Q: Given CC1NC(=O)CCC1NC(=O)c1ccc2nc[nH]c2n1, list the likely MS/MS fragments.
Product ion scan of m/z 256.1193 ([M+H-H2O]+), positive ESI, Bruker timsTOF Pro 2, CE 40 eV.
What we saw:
<pre>
* 67.0547(3%) <C5H7+>
* 69.0694(8%) <C5H9+>
* 84.0807(37%) <C5H10N+>
* 94.0645(2%) <C6H8N+>
* 95.0494(4%) <C6H7O+>
* 112.0757(91%) <C6H10NO+>
* 118.0397(27%) <C6H4N3+>
* 145.0512(100%) <C7H5N4+>
* 185.0816(2%) <C10H9N4+>
* 186.0927(4%)
* 212.0938(5%) <C11H10N5+>
* 256.1226(4%)
</pre>
